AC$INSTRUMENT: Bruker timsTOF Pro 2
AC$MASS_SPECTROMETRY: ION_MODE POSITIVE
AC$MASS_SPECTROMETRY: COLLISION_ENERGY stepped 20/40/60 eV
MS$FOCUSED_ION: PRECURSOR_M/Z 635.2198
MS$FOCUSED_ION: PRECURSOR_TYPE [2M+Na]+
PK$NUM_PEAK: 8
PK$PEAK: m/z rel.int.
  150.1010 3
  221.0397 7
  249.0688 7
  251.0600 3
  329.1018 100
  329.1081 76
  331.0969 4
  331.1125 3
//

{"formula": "C14H18N4O2S", "precursor_ion": "C28H36N8NaO4S2+", "groups": "ester, tertiary amine, pyrrolidine, pyrazole, thiazole", "smiles": "CCOC(=O)c1csc(C2CCCN2Cc2cc[nH]n2)n1", "name": "ethyl 2-{1-[(1H-pyrazol-3-yl)methyl]pyrrolidin-2-yl}-1,3-thiazole-4-carboxylate"}
